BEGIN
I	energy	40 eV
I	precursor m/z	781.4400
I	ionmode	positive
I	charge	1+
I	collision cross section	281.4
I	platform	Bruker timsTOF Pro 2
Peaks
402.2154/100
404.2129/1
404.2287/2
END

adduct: [2M+Na]+
neutral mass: 379.2260
formula: C23H29N3O2
fragments: 402.2154 C23H29N3NaO2+
